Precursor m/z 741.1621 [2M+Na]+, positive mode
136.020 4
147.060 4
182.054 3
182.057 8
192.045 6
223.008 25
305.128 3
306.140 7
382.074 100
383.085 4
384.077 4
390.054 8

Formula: C16H14FN5O2S
Smiles: O=C(CS(=O)Cc1nnnn1-c1ccccc1)Nc1cccc(F)c1
Instrument: Bruker timsTOF Pro 2
Collision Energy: 20/40/60 eV combined
Ccs: 256.8
